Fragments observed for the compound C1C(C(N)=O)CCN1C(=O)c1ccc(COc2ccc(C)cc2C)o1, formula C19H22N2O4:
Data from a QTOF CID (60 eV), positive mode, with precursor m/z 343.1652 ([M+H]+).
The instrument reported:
68.0498 18
69.0581 13
77.0387 15
78.0340 12
80.0259 87
81.0337 92
91.0547 12
98.0607 30
105.0695 14
106.0652 14
108.0209 100
108.0453 17
129.0700 12
148.0764 18
158.0610 13
158.0740 29
173.0970 19
177.0795 15
193.0968 27
